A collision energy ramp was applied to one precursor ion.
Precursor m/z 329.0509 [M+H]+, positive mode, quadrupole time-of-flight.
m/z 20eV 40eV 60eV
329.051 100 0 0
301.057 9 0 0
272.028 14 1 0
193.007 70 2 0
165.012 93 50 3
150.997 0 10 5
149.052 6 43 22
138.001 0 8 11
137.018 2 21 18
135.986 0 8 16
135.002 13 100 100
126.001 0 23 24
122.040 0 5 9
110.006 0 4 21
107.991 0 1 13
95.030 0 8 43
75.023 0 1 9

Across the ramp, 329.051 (C15H10FN4O2S+) is the base peak at the low end and 135.002 (C6H3N2S+) at the high end.
{"fragments": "165.012 C7H5N2OS+, 149.052 C8H6FN2+, 135.002 C6H3N2S+, 95.030 C6H4F+", "formula": "C15H9FN4O2S", "smiles": "O=c1c2ccsc2ncn1Cc1nc(-c2ccc(F)cc2)no1"}
